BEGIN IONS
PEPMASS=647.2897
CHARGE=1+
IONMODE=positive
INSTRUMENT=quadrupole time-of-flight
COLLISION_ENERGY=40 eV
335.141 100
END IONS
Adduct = [2M+Na]+
Formula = C15H24N2O3S
